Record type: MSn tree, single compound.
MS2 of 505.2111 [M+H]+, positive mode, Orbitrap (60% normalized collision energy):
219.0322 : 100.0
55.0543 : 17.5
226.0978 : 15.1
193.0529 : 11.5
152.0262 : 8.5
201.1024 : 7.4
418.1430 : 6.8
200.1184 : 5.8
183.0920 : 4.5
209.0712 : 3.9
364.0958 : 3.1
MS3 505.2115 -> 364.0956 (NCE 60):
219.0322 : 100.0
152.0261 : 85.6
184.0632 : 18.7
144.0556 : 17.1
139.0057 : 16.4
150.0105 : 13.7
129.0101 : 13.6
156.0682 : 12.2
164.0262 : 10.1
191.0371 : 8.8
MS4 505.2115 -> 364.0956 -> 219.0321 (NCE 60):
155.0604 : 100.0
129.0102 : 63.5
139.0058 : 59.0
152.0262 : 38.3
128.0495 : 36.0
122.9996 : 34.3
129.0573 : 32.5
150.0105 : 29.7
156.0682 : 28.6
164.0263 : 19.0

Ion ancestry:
C27H30ClN6O2+ -(C8H15NO)-> C19H15ClN5O+ -(C8H7N3)-> C11H8ClN2O+
Provide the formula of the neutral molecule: C27H29ClN6O2
What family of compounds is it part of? Benzene and substituted derivatives / Anilides
Putative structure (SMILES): c1cc(Cl)ccc1-n1ncc(C(=O)Nc2ccc(N3CCC(N4CCOCC4)CC3)c(C#N)c2)c1C
